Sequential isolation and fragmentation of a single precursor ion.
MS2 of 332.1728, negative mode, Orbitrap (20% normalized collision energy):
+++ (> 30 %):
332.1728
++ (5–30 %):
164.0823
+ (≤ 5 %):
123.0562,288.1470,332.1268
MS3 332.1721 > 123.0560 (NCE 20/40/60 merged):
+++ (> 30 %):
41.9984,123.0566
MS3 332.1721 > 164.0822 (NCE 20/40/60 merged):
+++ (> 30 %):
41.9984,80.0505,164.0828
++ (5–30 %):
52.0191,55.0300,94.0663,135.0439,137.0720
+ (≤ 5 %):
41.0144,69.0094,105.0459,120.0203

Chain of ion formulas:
C16H22N5O3- -(C10H15N3O2)-> C6H7N2O-
C16H22N5O3- -(C8H12N2O2)-> C8H10N3O-
1. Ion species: [M-H]-
2. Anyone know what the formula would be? C16H23N5O3
3. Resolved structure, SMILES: C1(=O)NN=C(C)C1CCNC(=O)c1nn(C)c2c1CC(C)OC2C
